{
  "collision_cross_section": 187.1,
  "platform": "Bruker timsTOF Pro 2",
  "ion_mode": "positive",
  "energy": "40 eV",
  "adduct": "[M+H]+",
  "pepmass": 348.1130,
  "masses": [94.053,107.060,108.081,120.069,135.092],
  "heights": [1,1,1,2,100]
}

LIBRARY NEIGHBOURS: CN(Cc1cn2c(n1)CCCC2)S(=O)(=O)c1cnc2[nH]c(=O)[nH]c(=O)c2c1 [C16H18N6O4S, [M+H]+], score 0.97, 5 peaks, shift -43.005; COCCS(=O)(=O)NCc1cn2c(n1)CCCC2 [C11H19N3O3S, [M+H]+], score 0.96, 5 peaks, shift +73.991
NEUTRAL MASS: 347.1052
FORMULA: C15H17N5O3S
PRECURSOR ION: C15H18N5O3S+
FRAGMENTS: 135.092 C8H11N2+
SMILES: O=c1[nH]c2ccc(S(=O)(=O)NCc3cn4c(n3)CCCC4)cc2[nH]1
